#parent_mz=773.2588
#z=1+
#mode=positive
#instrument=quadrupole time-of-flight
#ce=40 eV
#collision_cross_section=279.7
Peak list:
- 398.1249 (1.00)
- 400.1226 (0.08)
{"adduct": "[2M+Na]+", "formula": "C19H22ClN3O3"}
